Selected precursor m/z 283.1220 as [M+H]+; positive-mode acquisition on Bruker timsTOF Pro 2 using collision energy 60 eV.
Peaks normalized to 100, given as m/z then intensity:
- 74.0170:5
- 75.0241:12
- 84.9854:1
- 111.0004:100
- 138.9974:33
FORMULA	C14H19ClN2O2
SMILES	CC(O)CN1CCN(C(=O)c2ccc(Cl)cc2)CC1
